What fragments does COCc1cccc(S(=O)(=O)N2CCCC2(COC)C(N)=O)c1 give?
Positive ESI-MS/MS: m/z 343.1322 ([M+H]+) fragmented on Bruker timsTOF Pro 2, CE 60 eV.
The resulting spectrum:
77.0390, 4; 80.0496, 13; 81.0450, 10; 82.0650, 5; 89.0387, 100; 91.0548, 10; 97.0523, 2; 98.0603, 7; 109.0765, 5; 112.0762, 4; 114.0916, 4; 121.0655, 6
